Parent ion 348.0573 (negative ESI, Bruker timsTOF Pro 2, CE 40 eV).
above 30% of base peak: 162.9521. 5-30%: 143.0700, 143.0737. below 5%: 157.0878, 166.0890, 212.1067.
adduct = [M-H]-
formula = C15H18Cl2FNO3
precursor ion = C15H17Cl2FNO3-
fragments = 162.9521 C6H2Cl2F-; 157.0878 C8H13O3-; 143.0700 C7H11O3-
name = 3-{[(2,3-dichloro-4-fluorophenyl)methyl]amino}-2-(oxan-4-yl)propanoic acid
smiles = O=C(O)C(CNCc1ccc(F)c(Cl)c1Cl)C1CCOCC1
